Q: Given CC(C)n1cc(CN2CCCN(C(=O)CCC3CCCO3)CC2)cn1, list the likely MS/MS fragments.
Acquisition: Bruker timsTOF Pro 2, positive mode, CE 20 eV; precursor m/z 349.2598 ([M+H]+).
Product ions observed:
81.045	6
123.092	100
225.161	7
349.261	37
Collision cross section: 182.3
